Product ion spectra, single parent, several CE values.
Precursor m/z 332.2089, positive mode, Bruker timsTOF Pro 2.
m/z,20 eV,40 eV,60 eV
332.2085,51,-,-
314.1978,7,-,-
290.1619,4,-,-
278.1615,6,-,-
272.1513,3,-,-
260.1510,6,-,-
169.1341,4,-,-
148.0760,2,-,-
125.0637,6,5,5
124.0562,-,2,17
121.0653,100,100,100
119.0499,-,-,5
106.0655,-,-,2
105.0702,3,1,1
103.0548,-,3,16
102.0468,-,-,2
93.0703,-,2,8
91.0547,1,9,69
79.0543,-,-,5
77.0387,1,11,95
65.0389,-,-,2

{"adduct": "[M+H]+", "fragments": "121.0653 C8H9O+; 103.0548 C8H7+; 91.0547 C7H7+; 77.0387 C6H5+", "formula": "C17H25N5O2", "smiles": "CCC1CN(c2nnnn2Cc2cccc(CO)c2)CC(CC)O1"}
